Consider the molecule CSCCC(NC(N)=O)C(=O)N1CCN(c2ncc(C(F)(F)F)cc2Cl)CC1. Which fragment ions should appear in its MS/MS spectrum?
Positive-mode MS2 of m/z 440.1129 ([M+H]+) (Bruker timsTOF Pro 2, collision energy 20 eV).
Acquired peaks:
104.053 (20), 147.059 (26), 175.054 (29), 266.067 (100), 397.107 (35), 423.086 (9), 440.112 (4)
Ion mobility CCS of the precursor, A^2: 199.8
